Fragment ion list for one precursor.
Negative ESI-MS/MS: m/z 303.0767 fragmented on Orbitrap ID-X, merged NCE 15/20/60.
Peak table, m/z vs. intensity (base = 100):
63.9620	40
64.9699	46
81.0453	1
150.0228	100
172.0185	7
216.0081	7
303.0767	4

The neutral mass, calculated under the [M-H]- assumption, is 303.0767 + 1.0073 = 304.0840 Da.
There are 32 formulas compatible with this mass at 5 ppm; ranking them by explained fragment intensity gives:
C10H16N4O5S -0.5 ppm, 100%
C8H10F2N8O3 -1.4 ppm, 57%
C11H9FN8O2 +2.4 ppm, 57%
C18H12N2O3 -2.7 ppm, 57%
C13H13ClN6O +0.1 ppm, 54%
The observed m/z 64.9699 matches HO2S-, which is contained in C10H16N4O5S and absent from C18H12N2O3.
Fragment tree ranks C10H16N4O5S first (-0.5 ppm, RDBE 5).
Product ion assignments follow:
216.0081 C6H6N3O4S-, loss of morpholine (C4H9NO)
172.0185 C5H6N3O2S-, loss of C5H9NO3
150.0228 C4H8NO3S-, loss of C6H7N3O2
64.9699 HO2S-, loss of C10H14N4O3
63.9620 O2S-, loss of C10H15N4O3
Which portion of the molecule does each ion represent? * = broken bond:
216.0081 *S(=O)(=O)NC(C(=O)O)c1ccnn1C
172.0185 *C(NS(*)(=O)=O)c1ccnn1C
150.0228 *S(=O)(=O)N1CCOCC1
Pretty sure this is O=C(O)C(NS(=O)(=O)N1CCOCC1)c1ccnn1C - formula checks out as C10H16N4O5S.
